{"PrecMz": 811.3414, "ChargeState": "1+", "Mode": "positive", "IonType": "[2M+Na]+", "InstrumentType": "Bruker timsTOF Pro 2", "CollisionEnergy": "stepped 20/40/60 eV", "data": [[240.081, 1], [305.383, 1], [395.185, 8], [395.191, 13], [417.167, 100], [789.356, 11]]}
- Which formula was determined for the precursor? C40H44N12NaO6+
- Based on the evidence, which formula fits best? C20H22N6O3
- Structure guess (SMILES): CCNc1cnc(-c2noc(C3CC(=O)N(c4ccccc4OCC)C3)n2)cn1
- Can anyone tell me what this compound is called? 1-(2-ethoxyphenyl)-4-{3-[5-(ethylamino)pyrazin-2-yl]-1,2,4-oxadiazol-5-yl}pyrrolidin-2-one
